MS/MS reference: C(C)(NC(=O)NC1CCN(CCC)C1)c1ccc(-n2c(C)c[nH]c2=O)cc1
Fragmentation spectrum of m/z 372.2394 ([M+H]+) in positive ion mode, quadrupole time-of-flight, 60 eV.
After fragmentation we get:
30-100%	70.0658 [C4H8N+]	105.0703 [C8H9+]	112.1124 [C7H14N+]	117.0650	130.0654 [C9H8N+]	132.0810 [C9H10N+]	160.0759 [C10H10NO+]	173.1075 [C11H13N2+]	201.1025 [C12H13N2O+]
5-30%	103.0546 [C8H7+]	143.0731	158.0894
Collision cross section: 186.8
